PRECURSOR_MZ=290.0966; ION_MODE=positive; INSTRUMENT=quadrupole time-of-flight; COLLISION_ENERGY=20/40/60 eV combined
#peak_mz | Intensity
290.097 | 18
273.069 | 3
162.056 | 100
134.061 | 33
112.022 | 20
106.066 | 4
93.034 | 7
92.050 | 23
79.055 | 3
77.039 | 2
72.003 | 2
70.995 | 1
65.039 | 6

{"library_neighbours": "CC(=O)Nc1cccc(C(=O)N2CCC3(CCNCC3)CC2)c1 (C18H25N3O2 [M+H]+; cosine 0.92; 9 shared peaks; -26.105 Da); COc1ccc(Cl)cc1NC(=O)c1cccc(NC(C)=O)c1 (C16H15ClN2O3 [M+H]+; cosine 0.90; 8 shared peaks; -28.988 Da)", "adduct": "[M+H]+", "formula": "C14H15N3O2S", "fragments": "162.056 C9H8NO2+; 134.061 C8H8NO+; 112.022 C5H6NS+; 106.066 C7H8N+; 92.050 C6H6N+; 79.055 C6H7+", "groups": "amide, benzene ring, thiazole", "smiles": "CC(=O)Nc1cccc(C(=O)NCc2nc(C)cs2)c1"}
